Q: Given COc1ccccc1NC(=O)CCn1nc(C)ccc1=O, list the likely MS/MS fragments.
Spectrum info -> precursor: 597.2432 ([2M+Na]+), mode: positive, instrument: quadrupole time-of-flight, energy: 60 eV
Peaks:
Ion m/z | Abund (%)
133.0374 | 3
200.0692 | 12
310.1167 | 100
CCS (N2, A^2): 236.4
